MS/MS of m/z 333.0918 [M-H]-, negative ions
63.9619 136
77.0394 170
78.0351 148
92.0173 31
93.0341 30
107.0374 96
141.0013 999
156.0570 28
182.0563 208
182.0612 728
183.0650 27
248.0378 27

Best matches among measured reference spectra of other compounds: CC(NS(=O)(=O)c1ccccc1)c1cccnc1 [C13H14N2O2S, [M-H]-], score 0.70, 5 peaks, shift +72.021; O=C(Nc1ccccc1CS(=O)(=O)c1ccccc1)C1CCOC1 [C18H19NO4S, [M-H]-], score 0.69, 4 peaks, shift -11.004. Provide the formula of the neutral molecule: C16H18N2O4S. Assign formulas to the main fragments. 141.0013 C6H5O2S-; 107.0374 C6H5NO-; 78.0351 C5H4N-; 77.0394 C6H5-; 63.9619 O2S-. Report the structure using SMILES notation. CCNC(=O)COc1cccc(NS(=O)(=O)c2ccccc2)c1. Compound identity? 2-(3-benzenesulfonamidophenoxy)-N-ethylacetamide. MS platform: Bruker timsTOF Pro 2. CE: 60 eV. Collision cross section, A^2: 176.7.
